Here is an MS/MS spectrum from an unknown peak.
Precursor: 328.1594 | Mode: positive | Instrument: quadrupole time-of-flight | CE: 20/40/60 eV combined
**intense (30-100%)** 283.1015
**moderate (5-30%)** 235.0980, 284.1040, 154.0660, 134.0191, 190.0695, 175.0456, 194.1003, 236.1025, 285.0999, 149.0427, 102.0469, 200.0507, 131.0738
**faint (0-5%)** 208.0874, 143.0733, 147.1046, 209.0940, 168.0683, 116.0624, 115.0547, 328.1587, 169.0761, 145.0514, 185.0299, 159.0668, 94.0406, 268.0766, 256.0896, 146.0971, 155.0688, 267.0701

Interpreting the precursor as [M+H]+ gives M = 328.1594 - 1.0073, i.e. 327.1521 Da.
Only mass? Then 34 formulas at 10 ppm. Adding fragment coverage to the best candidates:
C17H21N5S +1.1 ppm, 83%
C14H22FN5OS -2.4 ppm, 68%
C16H25NO4S +5.2 ppm, 70%
C17H18FN5O +7.9 ppm, 67%
C10H26N5O3PS +8.3 ppm, 70%
Most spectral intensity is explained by C17H21N5S; it sits at +1.1 ppm with RDBE 10.
Peak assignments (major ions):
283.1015 C15H15N4S+, loss of dimethylamine or ethylamine (C2H7N)
235.0980 C14H11N4+, loss of C3H11NS
194.1003 C11H16NS+, loss of C6H6N4
190.0695 C11H12NS+, loss of C6H10N4
175.0456 C10H9NS+, loss of C7H13N4
149.0427 C9H9S+, loss of C8H13N5
134.0191 C8H6S+, loss of C9H16N5
Substructure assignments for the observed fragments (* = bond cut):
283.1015 *C(CNc1ccnc2ccnn12)c1ccc(SC)cc1
235.0980 *c1ccc(C(*)CNc2ccnc3ccnn23)cc1
194.1003 *CC(c1ccc(SC)cc1)N(C)C
149.0427 *CC(*)c1ccc(SC)cc1
Identified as CSc1ccc(C(CNc2ccnc3ccnn23)N(C)C)cc1 (molecular formula C17H21N5S).
